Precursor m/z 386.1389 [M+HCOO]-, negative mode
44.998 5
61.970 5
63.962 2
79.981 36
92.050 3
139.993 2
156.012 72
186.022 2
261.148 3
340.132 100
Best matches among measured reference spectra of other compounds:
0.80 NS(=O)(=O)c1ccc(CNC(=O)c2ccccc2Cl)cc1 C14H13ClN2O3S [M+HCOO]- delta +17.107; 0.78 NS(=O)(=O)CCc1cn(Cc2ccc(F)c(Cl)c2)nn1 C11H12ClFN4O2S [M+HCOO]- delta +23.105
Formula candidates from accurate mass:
C15H23N3O4S (-0.7 ppm), C9H24N7O3PS (+2.4 ppm), C15H21ClFN5O (-3.4 ppm); 27 CHNOPSFCl formulas within 5 ppm
Which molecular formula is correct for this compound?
C15H23N3O4S
What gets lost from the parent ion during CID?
CH2O2 (formic acid from the adduct) to 340.132
Into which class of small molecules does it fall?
Benzenoids > Benzene and substituted derivatives > Benzenesulfonamides
Assigned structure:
S(N)(=O)(=O)c1ccc(OC)c(C(=O)NCC2CCCN2CC)c1
What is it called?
Levosulpiride
Instrument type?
Orbitrap ID-X
Collision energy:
NCE 15/20/60 merged
